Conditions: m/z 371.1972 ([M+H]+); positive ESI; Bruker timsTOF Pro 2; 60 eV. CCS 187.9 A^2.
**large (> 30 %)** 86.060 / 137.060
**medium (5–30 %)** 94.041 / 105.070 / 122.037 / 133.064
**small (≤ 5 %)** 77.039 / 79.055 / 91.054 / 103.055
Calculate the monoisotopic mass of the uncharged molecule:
370.1893
Q: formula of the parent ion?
C21H27N2O4+
Assign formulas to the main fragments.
137.060 C8H9O2+, 122.037 C7H6O2+, 86.060 C4H8NO+
m/z 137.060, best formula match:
C8H9O2+
From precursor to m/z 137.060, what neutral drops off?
C13H18N2O2
Peaks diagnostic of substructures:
91.054 = benzyl/tropylium, 77.039 = phenyl
From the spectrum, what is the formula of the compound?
C21H26N2O4
From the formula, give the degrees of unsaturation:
10
Detected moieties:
amide, alcohol, methoxy, secondary amine, benzene ring
SMILES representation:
CCNC(=O)COc1ccc(CNC2c3ccccc3CC2O)cc1OC
